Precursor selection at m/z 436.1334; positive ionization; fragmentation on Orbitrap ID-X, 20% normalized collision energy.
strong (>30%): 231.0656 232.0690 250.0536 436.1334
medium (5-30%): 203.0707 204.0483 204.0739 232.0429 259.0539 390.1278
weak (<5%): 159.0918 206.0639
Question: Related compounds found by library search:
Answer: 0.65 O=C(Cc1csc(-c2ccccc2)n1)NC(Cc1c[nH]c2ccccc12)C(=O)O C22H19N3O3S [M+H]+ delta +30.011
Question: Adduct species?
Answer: [M+H]+
Question: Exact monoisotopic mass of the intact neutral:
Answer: 435.1253
Question: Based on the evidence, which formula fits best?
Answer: C23H21N3O4S
Question: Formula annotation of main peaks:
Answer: 390.1278 C22H20N3O2S+; 232.0429 C12H10NO2S+; 204.0483 C11H10NOS+
Question: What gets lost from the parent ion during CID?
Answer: CH2O2 (formic acid (or H2O + CO)) to 390.1278
Question: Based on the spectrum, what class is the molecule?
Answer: Organic acids and derivatives / Carboxylic acids and derivatives
Question: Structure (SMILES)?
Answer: COc1ccccc1-c1nc(CC(=O)NC(Cc2c[nH]c3ccccc23)C(=O)O)cs1
Question: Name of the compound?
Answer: (2S)-3-(1H-indol-3-yl)-2-{2-[2-(2-methoxyphenyl)-1,3-thiazol-4-yl]acetamido}propanoic acid
